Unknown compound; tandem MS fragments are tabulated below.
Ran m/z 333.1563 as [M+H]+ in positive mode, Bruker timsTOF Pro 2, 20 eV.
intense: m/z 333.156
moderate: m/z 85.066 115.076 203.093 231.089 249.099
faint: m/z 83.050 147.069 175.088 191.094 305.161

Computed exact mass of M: 332.1485. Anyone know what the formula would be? C16H20N4O4. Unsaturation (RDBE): 9. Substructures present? amide; methoxy; benzene ring. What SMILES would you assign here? COc1cccc(-n2cc(NC(=O)COCC3CCCO3)nn2)c1. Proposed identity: N-[1-(3-methoxyphenyl)-1H-1,2,3-triazol-4-yl]-2-[(oxolan-2-yl)methoxy]acetamide.
